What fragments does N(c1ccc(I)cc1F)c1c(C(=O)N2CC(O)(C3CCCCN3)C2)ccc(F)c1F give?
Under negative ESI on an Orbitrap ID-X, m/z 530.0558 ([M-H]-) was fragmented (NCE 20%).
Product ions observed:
235.937; 1.000
530.053; 0.428
404.970; 0.410
293.110; 0.350
384.964; 0.270
126.905; 0.230
402.954; 0.040
389.960; 0.039
273.105; 0.032
510.047; 0.024
